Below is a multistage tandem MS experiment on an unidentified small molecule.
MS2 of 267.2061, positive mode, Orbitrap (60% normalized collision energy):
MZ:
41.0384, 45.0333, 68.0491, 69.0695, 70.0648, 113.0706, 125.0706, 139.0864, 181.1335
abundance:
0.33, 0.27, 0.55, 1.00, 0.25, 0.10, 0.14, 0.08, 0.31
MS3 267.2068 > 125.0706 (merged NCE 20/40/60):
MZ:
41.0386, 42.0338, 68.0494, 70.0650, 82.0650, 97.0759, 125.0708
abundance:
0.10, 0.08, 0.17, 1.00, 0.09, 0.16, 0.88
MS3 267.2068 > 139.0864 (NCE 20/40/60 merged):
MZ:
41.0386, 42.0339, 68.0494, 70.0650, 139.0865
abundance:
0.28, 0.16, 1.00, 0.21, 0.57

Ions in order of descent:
C15H27N2O2+ -(C9H18O)-> C6H9N2O+
C15H27N2O2+ -(C8H16O)-> C7H11N2O+
Question: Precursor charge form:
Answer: [M+H]+
Question: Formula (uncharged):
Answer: C15H26N2O2
Question: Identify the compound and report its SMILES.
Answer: CC(C)C1COC(C(C)(C)C2=NC(C(C)C)CO2)=N1
